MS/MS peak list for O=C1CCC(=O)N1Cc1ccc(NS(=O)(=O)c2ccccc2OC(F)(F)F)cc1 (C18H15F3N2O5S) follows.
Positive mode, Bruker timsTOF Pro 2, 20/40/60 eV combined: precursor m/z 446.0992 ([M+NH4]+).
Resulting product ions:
ProductMz	norm. int. [%]
95.030	17
111.025	7
154.047	18
158.018	6
158.992	4
175.087	18
204.090	64
224.983	13
310.034	6
330.041	100
332.039	8
429.073	14
Collision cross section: 192.9
